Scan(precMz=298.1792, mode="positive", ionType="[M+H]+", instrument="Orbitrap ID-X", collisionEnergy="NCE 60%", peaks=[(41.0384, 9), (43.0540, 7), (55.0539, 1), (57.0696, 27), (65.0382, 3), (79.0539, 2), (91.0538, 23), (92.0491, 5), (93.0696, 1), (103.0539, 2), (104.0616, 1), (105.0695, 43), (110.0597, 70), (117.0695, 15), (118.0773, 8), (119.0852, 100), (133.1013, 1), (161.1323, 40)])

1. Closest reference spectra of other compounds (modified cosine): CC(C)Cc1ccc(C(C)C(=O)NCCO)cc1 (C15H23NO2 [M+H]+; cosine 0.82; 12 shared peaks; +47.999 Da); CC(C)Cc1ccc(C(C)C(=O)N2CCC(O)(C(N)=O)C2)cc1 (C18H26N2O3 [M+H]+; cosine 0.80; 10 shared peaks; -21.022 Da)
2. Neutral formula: C19H23NO2
3. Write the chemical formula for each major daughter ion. 161.1323 C12H17+, 119.0852 C9H11+, 110.0597 C6H8NO+, 105.0695 C8H9+, 57.0696 C4H9+
4. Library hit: ibuprofen piconol
5. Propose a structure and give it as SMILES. CC(C)Cc1ccc(C(C)C(=O)OCc2ccccn2)cc1
